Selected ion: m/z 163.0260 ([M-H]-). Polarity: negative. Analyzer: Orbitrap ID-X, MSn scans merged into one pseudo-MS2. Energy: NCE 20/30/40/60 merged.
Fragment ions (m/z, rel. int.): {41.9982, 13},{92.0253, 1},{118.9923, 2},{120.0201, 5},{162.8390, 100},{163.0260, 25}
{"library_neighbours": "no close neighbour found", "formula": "C6H4N4O2", "precursor_ion": "C6H3N4O2-", "fragments": "41.9982 CNO-", "diagnostic_ions": "41.9982 = cyanate", "rdbe": "7", "smiles": "O=c1[nH]c(=O)c2nccnc2[nH]1", "name": "Lumazine", "reported_from": "Formica polyctena"}
